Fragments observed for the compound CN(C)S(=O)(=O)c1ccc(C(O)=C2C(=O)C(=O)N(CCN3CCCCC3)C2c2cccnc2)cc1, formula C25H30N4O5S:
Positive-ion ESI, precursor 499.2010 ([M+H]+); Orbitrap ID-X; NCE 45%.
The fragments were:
strong (>30%): 98.096 [C6H12N+] 112.112 [C7H14N+] 212.038 [C9H10NO3S+]
medium (5-30%): 86.096 [C5H12N+] 148.076 [C9H10NO+] 202.074 343.075 [C17H15N2O4S+] 345.090 [C17H17N2O4S+] 414.112 [C20H20N3O5S+]
weak (<5%): 72.044 [C3H6NO+] 84.081 [C5H10N+] 499.201 [C25H31N4O5S+]
